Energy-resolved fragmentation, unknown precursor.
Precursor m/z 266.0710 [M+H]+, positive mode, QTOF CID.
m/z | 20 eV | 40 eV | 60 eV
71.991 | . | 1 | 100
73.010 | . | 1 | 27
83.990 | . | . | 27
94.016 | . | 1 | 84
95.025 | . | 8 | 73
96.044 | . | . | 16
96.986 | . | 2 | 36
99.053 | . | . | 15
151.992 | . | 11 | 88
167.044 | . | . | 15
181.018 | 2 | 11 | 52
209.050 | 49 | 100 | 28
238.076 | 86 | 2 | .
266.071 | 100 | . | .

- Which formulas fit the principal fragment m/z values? 238.076 C9H12N5OS+, 209.050 C8H9N4OS+, 181.018 C6H5N4OS+, 151.992 C5H2N3OS+, 96.986 C3HN2S+, 96.044 C5H6NO+, 95.025 C4H3N2O+
- Anyone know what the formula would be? C10H11N5O2S
- In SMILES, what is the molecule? CC1CN(c2nnc(-c3ccon3)s2)CC(=O)N1
